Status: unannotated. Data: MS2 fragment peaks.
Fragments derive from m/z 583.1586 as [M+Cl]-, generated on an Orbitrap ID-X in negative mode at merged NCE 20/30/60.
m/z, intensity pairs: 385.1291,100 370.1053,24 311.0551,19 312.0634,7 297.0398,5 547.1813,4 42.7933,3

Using [M+Cl]-, the arithmetic 583.1586 - 34.9694 gives 548.1892 Da for M.
Mass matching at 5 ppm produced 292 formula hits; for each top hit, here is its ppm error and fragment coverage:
C19H33F5O12 0.0 ppm, 98%
C21H25FN10O7 0.0 ppm, 98%
C27H32O12 -0.3 ppm, 98%
Equal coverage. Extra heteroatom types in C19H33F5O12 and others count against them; C27H32O12 stands (-0.3 ppm, RDBE 12).
Proposed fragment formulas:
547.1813 C27H31O12-, loss of hydrogen chloride (ClH)
385.1291 C21H21O7-, loss of C6H11ClO5
370.1053 C20H18O7-, loss of C7H14ClO5
312.0634 C17H12O6-, loss of C10H20ClO6
311.0551 C17H11O6-, loss of C10H21ClO6
297.0398 C16H9O6-, loss of C11H23ClO6
Q: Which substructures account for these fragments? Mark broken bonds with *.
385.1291 *Oc1cc(O)c2c(=O)c(O)c(-c3ccc(OC)cc3)oc2c1CCC(C)(C)O
312.0634 *Cc1c(O*)cc(O)c2c(=O)c(O)c(-c3ccc(OC)cc3)oc12
311.0551 *Cc1c(O*)cc(O)c2c(=O)c(O)c(-c3ccc(OC)cc3)oc12
297.0398 *Oc1cc(O)c2c(=O)c(O)c(-c3ccc(OC)cc3)oc2c1*
Q: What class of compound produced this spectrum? Phenylpropanoids and polyketides > Flavonoids
What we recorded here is Maohuoside A, with formula C27H32O12 and SMILES COc1ccc(-c2oc3c(CCC(C)(C)O)c(OC4OC(CO)C(O)C(O)C4O)cc(O)c3c(=O)c2O)cc1.
